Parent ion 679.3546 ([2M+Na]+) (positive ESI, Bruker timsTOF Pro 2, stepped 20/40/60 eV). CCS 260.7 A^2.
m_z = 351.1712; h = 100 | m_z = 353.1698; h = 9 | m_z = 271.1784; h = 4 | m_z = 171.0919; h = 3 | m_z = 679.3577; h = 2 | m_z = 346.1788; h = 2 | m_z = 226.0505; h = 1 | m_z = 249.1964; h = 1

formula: C16H28N2O3S
smiles: CS(=O)(=O)C1CCCC(NC(=O)N2CC3CCCCC3C2)C1
